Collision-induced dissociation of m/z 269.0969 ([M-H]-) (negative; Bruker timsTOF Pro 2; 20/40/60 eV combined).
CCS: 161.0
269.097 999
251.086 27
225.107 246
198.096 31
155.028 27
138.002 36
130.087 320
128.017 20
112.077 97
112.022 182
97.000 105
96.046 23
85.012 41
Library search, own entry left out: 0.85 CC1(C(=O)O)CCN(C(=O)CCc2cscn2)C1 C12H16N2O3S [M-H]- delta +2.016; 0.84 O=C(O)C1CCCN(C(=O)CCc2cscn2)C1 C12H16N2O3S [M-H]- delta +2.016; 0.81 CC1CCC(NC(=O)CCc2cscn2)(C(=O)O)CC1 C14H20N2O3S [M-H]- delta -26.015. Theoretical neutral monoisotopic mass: 270.1038. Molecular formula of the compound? C12H18N2O3S. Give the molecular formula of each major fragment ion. 225.107 C11H17N2OS-, 130.087 C6H12NO2-, 112.022 C5H6NS-. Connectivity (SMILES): s1cnc(CCC(=O)NC(C)(C)CCC(=O)O)c1.
